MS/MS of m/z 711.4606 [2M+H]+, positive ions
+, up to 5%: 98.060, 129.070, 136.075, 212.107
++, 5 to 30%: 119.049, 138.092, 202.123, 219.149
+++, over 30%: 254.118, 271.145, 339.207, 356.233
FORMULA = C21H29N3O2
PRECURSOR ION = C42H59N6O4+
FRAGMENTS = 356.233 C21H30N3O2+, 339.207 C21H27N2O2+, 271.145 C16H19N2O2+, 254.118 C16H16NO2+, 202.123 C13H16NO+
SMILES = O=C1CCC(NCc2cccc(C(=O)N3CCCCC3)c2)C2(CCC2)N1
INSTRUMENT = Bruker timsTOF Pro 2
COLLISION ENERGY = 60 eV
CCS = 263.2
